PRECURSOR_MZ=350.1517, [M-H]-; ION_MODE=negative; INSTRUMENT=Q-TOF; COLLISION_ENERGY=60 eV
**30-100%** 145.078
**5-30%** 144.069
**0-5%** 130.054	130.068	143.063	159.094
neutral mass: 351.1583
precursor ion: C20H20N3O3-
fragments: 145.078 C9H9N2-, 130.068 C9H8N-
formula: C20H21N3O3
rdbe: 12
groups: ester, amide, methoxy, benzene ring, imidazole
smiles: COC(=O)c1ccc(CNC(=O)Cn2cnc3cc(C)c(C)cc32)cc1
